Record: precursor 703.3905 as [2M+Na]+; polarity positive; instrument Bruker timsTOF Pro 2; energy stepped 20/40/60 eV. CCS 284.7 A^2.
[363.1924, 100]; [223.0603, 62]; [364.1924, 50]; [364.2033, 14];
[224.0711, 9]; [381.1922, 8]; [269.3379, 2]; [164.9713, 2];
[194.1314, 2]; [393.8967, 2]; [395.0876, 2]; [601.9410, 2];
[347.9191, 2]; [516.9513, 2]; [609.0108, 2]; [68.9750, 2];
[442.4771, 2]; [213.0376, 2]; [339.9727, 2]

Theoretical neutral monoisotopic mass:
340.2012
Predicted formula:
C18H24N6O
Peak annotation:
223.0603 C12H7N4O+
Annotation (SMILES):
O=C(Nc1cn(Cc2ccccc2)nn1)N1CC2CCCN2CC1C
